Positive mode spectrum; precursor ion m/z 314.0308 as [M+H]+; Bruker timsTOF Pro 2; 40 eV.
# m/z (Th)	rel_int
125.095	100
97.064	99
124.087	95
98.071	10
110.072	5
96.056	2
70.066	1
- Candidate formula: C12H13BrFN3O
- Assign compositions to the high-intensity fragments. 124.087 C6H10N3+, 98.071 C4H8N3+
- Identify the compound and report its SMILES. CCn1c(C)nnc1COc1cc(F)cc(Br)c1
